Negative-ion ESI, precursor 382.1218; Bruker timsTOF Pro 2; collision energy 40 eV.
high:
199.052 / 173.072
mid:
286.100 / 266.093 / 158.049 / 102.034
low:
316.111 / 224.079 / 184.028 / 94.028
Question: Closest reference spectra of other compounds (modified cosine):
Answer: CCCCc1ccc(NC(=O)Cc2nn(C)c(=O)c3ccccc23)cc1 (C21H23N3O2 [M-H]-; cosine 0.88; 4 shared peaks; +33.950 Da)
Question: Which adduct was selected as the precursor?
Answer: [M+HCOO]-
Question: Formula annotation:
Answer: C16H17F2N3O3
Question: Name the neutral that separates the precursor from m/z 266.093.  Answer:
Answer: C2H6F2O3
Question: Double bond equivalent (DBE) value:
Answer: 9
Question: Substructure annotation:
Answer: amide; alcohol; benzene ring; pyrrolidine
Question: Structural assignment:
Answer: Cn1nc(CC(=O)N2CC(F)(F)CC2CO)c2ccccc2c1=O
